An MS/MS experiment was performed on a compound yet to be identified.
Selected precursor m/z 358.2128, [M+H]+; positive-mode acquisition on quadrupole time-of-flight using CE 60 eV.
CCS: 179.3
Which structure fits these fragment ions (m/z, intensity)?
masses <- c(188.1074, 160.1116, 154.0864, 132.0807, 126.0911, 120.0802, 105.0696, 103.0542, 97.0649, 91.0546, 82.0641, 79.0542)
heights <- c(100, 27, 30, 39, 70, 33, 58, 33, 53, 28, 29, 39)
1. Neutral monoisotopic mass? 357.2052
2. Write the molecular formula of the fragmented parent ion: C20H28N3O3+
3. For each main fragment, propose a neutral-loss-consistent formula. 188.1074 C12H14NO+, 132.0807 C9H10N+, 126.0911 C7H12NO+, 105.0696 C8H9+, 97.0649 C6H9O+
4. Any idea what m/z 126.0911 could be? C7H12NO+
5. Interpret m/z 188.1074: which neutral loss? C8H14N2O2
6. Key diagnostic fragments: 91.0546 = benzyl/tropylium
7. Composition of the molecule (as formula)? C20H27N3O3
8. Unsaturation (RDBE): 9
9. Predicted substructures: amide; lactam; secondary amine; benzene ring; pyrrolidine
10. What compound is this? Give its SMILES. c1(CNC(=O)C23CCOCC2CNC3)ccc(CN2CCCC2=O)cc1
11. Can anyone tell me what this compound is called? rac-(3aR,7aR)-N-({4-[(2-oxopyrrolidin-1-yl)methyl]phenyl}methyl)-octahydropyrano[3,4-c]pyrrole-7a-carboxamide
